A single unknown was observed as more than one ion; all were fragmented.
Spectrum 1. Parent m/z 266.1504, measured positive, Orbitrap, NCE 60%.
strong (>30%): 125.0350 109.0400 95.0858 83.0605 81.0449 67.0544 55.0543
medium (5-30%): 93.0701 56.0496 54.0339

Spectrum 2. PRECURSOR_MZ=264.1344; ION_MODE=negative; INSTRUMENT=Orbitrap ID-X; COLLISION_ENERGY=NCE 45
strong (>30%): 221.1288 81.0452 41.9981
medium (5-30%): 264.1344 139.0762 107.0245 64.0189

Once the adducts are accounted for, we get 265.1431 from 266.1504 as [M+H]+; 265.1417 from 264.1344 as [M-H]-.
Formula: C13H19N3O3
Fragments: from the [M-H]- precursor, 221.1288 C12H17N2O2-, 107.0245 C5H3N2O-, 81.0452 C4H5N2-, 64.0189 C4H2N-, 41.9981 CNO-
Smiles: C(=O)(Nc1c[nH]c(C(N)=O)c1)C1CCOC(CC)C1
